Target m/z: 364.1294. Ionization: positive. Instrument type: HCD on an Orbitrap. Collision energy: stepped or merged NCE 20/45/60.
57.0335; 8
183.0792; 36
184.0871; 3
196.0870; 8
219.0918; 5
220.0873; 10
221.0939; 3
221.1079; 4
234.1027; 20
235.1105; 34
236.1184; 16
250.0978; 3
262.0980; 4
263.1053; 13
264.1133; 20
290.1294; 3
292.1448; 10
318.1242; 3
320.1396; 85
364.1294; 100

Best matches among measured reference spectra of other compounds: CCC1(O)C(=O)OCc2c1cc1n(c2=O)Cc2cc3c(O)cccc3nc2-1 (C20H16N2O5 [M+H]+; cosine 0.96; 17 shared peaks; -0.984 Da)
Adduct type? [M+H]+
Anyone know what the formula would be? C20H17N3O4
Ion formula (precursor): C20H18N3O4+
Determine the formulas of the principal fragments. 320.1396 C19H18N3O2+; 264.1133 C16H14N3O+; 234.1027 C15H12N3+
What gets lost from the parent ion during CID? CO2 (carbon dioxide) to 320.1396
What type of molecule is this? Alkaloids and derivatives > Camptothecins
Detected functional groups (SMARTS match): lactone; alcohol; aniline nitrogen; benzene ring; pyridine
Identify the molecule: 9-Aminocamptothecin
Which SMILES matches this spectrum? CCC1(O)C(=O)OCc2c1cc1n(c2=O)Cc2cc3c(N)cccc3nc2-1
